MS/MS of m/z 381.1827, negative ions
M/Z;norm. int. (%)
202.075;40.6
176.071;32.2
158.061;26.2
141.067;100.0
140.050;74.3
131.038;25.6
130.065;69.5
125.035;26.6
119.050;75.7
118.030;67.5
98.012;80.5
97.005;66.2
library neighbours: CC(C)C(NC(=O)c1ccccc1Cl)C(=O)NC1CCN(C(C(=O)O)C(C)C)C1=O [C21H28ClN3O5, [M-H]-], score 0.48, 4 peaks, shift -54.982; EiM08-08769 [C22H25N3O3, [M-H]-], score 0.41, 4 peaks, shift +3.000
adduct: [M-H]-
candidate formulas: C22H26N2O4 (+1.9 ppm), C17H32F2N2OS2 (-6.4 ppm), C9H26ClF3N10O (-8.4 ppm); 73 CHNOPSFCl formulas within 10 ppm
formula: C22H26N2O4
fragments: 141.067 C6H9N2O2-, 140.050 C10H6N-, 130.065 C9H8N-, 119.050 C8H7O-, 118.030 C7H4NO-
name: N-(2-hydroxy-2,3-dihydro-1H-inden-1-yl)-2-[(2-methoxyphenyl)formamido]-3-methylbutanamide
smiles: COc1ccccc1C(=O)NC(C(=O)NC1c2ccccc2CC1O)C(C)C
instrument: Bruker timsTOF Pro 2
collision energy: 60 eV
ccs: 193.9
